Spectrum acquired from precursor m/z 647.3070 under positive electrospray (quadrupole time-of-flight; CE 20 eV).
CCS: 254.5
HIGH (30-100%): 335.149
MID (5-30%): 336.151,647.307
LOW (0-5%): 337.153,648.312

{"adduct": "[2M+Na]+", "formula": "C17H20N4O2", "fragments": "335.149 C17H20N4NaO2+"}
